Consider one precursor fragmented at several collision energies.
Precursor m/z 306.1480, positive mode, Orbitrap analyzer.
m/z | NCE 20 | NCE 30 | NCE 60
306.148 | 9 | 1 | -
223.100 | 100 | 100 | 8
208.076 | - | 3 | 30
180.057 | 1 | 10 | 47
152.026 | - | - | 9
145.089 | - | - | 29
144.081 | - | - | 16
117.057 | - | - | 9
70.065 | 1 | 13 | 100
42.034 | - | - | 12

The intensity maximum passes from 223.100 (C12H16ClN2+) at low energy to 70.065 (C4H8N+) at high energy.
What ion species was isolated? [M+H]+. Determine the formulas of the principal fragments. 223.100 C12H16ClN2+, 208.076 C11H13ClN2+, 180.057 C10H11ClN+, 145.089 C10H11N+, 144.081 C10H10N+, 70.065 C4H8N+, 42.034 C2H4N+. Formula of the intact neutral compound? C15H20ClN5. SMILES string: Cc1ccc(Cl)cc1N1CCN(Cc2nncn2C)CC1.
